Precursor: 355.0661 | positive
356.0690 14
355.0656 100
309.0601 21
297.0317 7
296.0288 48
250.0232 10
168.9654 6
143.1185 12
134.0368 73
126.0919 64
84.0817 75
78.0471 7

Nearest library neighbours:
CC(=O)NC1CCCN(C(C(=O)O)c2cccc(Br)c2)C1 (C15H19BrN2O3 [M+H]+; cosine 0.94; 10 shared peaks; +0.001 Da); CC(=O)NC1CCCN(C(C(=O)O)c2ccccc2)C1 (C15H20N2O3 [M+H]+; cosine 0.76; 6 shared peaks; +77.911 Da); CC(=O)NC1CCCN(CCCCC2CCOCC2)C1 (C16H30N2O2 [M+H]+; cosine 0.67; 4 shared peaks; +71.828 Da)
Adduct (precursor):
[M+H]+
Deduce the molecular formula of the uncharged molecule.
C15H19BrN2O3
Any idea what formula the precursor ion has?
C15H20BrN2O3+
Assigned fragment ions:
309.0601 C14H18BrN2O+, 296.0288 C13H15BrNO2+, 250.0232 C12H13BrN+, 143.1185 C7H15N2O+, 134.0368 C8H6O2+, 126.0919 C7H12NO+, 84.0817 C5H10N+, 78.0471 C6H6+
Characteristic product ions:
84.0817 = tetrahydropyridinium (piperidine type)
Structural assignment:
CC(=O)NC1CCCN(C(C(=O)O)c2ccccc2Br)C1
Name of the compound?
2-(2-bromophenyl)-2-(3-acetamidopiperidin-1-yl)acetic acid
Instrument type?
Bruker timsTOF Pro 2
Collision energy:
20/40/60 eV combined
CCS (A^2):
170.9
